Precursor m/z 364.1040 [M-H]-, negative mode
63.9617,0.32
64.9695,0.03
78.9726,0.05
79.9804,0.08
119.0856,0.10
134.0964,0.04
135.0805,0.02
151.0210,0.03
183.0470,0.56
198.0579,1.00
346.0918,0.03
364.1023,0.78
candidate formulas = C18H23NO3S2 (-1.8 ppm), C18H15N5O4 (-3.1 ppm), C12H20ClF4N3O3 (-4.5 ppm); 51 CHNOPSFCl formulas within 5 ppm
formula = C18H23NO3S2
precursor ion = C18H22NO3S2-
fragments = 198.0579 C9H12NO2S-; 183.0470 C9H11O2S-; 63.9617 O2S-
rdbe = 8
smiles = Cc1cc(C)c(S(=O)(=O)NCC2(O)CCCc3sccc32)cc1C
instrument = Orbitrap ID-X
collision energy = merged NCE 20/45/60
